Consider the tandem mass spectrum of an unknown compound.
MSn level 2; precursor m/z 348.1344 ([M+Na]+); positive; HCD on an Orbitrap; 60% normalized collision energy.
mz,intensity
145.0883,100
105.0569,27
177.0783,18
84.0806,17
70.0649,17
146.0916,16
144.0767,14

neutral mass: 325.1460
precursor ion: C15H23N3NaO3S+
fragments: 105.0569 C7H7N+, 84.0806 C5H10N+, 70.0649 C4H8N+
diagnostic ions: 84.0806 = tetrahydropyridinium (piperidine type)
formula: C15H23N3O3S
rdbe: 6
groups: methoxy, urea, piperidine, thiazole
smiles: O1CCC12CCN(C(=O)NCc1csc(C(C)OC)n1)CC2
